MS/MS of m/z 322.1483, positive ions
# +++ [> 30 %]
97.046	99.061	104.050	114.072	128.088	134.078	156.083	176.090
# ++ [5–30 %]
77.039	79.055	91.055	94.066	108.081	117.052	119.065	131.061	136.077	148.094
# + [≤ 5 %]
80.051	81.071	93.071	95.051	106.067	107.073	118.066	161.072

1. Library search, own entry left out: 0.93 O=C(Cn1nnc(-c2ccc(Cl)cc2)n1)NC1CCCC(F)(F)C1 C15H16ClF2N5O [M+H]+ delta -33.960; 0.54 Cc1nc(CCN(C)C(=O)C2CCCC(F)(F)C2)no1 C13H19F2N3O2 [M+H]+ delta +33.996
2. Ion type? [M+H]+
3. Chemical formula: C15H17F2N5O
4. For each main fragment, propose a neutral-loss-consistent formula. 176.090 C8H12F2NO+, 128.088 C7H11FN+, 99.061 C6H8F+
5. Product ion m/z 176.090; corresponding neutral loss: C7H6N4
6. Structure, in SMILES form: O=C(Cn1nnc(-c2ccccc2)n1)NC1CCC(F)(F)CC1
7. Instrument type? Bruker timsTOF Pro 2
8. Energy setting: 40 eV
9. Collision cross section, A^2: 182.7
